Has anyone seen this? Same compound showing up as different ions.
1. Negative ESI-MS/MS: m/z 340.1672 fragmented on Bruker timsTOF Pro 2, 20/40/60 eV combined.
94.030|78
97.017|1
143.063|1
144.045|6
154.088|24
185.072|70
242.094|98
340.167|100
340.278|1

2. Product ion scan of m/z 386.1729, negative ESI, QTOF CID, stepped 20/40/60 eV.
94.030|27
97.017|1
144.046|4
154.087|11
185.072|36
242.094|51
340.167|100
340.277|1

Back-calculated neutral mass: 341.1745 from 340.1672 as [M-H]-, 341.1747 from 386.1729 as [M+HCOO]-.
- Identify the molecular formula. C19H23N3O3
- Top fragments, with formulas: from the [M-H]- precursor, 242.094 C13H12N3O2-; 185.072 C11H9N2O-; 154.088 C8H12NO2-; 94.030 C5H4NO-
- In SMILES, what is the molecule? CC(C)(C)CC(=O)NCC(=O)Nc1cccc(Oc2ccncc2)c1
